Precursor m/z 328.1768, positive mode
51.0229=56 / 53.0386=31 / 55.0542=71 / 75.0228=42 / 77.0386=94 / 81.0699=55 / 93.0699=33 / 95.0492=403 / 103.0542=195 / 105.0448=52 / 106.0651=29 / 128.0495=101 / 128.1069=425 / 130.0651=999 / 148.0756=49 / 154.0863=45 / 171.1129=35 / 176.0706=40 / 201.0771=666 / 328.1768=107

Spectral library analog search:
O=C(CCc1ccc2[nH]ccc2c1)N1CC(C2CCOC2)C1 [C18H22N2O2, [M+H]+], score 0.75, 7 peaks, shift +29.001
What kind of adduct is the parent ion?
[M+H]+
Elemental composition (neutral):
C17H21N5O2
Major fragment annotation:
201.0771 C10H9N4O+; 128.1069 C7H14NO+; 95.0492 C6H7O+; 77.0386 C6H5+; 55.0542 C4H7+
Deduced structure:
O=C(NCc1cn(-c2ccccc2)nn1)N1CCC2(CCOC2)C1
Instrument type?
Orbitrap ID-X, MSn scans merged into one pseudo-MS2
Energy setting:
merged NCE 20/30/40/60
